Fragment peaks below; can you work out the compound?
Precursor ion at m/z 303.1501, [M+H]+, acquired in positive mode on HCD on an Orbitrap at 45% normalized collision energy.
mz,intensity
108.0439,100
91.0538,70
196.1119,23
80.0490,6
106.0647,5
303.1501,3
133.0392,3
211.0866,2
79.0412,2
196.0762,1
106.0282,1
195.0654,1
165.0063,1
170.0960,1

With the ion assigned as [M+H]+, the free molecule has mass 303.1501 - 1.0073 = 302.1428.
A 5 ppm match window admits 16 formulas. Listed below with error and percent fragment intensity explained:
C17H19FN2O2 -0.8 ppm, 99%
C20H18N2O +3.0 ppm, 99%
C10H16F2N8O +4.3 ppm, 99%
Fragment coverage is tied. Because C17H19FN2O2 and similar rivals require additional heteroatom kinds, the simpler C20H18N2O is chosen (+3.0 ppm; RDBE 13).
Main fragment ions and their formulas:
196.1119 C14H14N+, loss of C6H5NO
108.0439 C6H6NO+, loss of C14H13N
106.0647 C7H8N+, loss of C13H11NO
91.0538 C7H7+, loss of C13H12N2O; benzyl/tropylium
80.0490 C5H6N+, loss of C15H13NO
Fragment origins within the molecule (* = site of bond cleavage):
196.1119 *N(Cc1ccccc1)Cc1ccccc1
108.0439 *C(=O)c1cccnc1
80.0490 *c1cccnc1
Output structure c1(CN(Cc2ccccc2)C(=O)c2cccnc2)ccccc1, formula C20H18N2O.
